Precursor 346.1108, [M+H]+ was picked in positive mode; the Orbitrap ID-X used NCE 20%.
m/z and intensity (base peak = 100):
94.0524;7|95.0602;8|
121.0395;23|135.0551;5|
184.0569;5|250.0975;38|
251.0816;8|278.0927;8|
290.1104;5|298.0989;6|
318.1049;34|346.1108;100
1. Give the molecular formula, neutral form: C16H13F2N5O2
2. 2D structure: Cc1c(C(=O)Nc2cccnc2)nnn1-c1ccc(OC(F)F)cc1
